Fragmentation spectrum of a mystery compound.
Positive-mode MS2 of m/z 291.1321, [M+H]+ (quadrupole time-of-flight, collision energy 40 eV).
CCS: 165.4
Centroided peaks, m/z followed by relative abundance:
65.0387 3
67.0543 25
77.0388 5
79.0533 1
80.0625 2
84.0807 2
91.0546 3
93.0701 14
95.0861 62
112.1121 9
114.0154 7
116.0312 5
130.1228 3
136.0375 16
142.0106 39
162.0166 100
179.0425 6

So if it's [M+H]+, the molecule itself is 291.1321 - 1.0073 = 290.1248 Da.
Elemental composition C13H17F3N2O2 (+2.1 ppm, RDBE 5), picked from 27 formulas within 10 ppm.
Diagnostic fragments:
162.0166 C6H3F3NO+, loss of C7H15NO
136.0375 C5H5F3N+, loss of C8H13NO2
114.0154 C5H2F2N+, loss of C8H16FNO2
112.1121 C7H14N+, loss of C6H4F3NO2
95.0861 C7H11+, loss of C6H7F3N2O2
93.0701 C7H9+, loss of C6H9F3N2O2
67.0543 C5H7+, loss of C8H11F3N2O2
Fragment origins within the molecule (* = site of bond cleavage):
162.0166 *C(=O)c1ccc(C(F)(F)F)[nH]1
136.0375 *c1ccc(C(F)(F)F)[nH]1
112.1121 *CCC1(CN*)CCC1
95.0861 *CCC1(C*)CCC1
The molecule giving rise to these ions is O=C(NCC1(CCO)CCC1)c1ccc(C(F)(F)F)[nH]1 (C13H17F3N2O2).
